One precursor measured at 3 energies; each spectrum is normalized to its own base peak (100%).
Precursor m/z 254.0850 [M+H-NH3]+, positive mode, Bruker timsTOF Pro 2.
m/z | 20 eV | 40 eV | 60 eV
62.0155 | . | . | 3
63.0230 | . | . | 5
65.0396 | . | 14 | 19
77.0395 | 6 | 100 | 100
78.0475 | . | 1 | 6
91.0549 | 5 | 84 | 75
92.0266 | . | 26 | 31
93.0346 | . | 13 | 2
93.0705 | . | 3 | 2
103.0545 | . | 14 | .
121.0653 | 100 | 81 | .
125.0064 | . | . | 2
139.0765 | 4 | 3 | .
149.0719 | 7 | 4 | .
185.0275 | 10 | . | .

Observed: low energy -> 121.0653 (C8H9O+) base peak; high energy -> 77.0395 (C6H5+) base peak.
1. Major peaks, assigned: 121.0653 C8H9O+, 103.0545 C8H7+, 93.0346 C6H5O+, 92.0266 C6H4O+, 91.0549 C7H7+, 77.0395 C6H5+, 65.0396 C5H5+
2. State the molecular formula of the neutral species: C12H18N2O3S
3. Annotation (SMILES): CCOc1cccc(S(=O)(=O)NC2CC(N)C2)c1
